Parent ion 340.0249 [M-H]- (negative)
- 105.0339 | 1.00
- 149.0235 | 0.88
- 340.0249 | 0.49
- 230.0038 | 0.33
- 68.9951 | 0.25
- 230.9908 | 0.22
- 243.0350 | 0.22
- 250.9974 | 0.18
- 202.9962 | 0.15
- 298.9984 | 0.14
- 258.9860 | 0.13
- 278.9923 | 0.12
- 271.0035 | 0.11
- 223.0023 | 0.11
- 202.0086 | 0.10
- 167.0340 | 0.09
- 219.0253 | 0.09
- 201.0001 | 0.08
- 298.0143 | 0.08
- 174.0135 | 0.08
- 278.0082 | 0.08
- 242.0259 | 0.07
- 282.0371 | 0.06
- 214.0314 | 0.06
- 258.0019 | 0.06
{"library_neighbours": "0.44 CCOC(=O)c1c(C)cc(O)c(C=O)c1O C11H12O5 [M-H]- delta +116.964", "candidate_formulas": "C8H14Cl2N7O2P (-0.6 ppm), C7H18Cl2N3O6P (+3.4 ppm), C15H10F3NO3S (-3.4 ppm), C8H15F3NO6PS (+3.5 ppm), C11H12ClF3N3O2P (+4.1 ppm); 59 CHNOPSFCl formulas within 5 ppm", "formula": "C15H10F3NO3S", "fragments": "298.0143 C13H7F3NO2S-; 243.0350 C13H9NO2S-; 68.9951 CF3-", "smiles": "Cc1nc(-c2c(C(F)(F)F)oc3cc(O)cc(C)c3c2=O)cs1", "instrument": "Orbitrap ID-X", "collision_energy": "NCE 60"}
